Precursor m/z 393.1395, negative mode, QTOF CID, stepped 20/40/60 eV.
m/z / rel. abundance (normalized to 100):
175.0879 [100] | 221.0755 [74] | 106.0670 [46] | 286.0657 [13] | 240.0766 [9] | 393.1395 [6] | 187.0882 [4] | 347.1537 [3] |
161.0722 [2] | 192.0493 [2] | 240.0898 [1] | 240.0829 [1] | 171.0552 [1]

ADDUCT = [M-H]-
FORMULA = C21H22N4O2S
SMILES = Cc1cccc(NC(=O)C2CSCN2C(=O)Cc2cn3cccc(C)c3n2)c1
